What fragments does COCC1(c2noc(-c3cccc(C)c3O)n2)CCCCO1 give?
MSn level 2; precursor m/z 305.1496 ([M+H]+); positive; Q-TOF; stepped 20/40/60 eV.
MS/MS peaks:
97.0656 100
129.0916 37
171.1133 30
79.0550 14
135.0446 12
77.0394 11
69.0707 8
115.0874 5
Collision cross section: 169.8
